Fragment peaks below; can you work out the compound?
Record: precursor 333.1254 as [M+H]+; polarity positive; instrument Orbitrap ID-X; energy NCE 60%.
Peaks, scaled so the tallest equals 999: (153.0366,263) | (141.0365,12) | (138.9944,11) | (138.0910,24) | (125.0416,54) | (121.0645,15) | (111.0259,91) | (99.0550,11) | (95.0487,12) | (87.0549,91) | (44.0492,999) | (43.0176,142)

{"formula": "C17H20N2O3S", "name": "1-(2-(5-acetylthiophen-2-yl)ethyl)-3-(2-phenoxyethyl)urea", "smiles": "CC(=O)c1ccc(CCNC(=O)NCCOc2ccccc2)s1"}
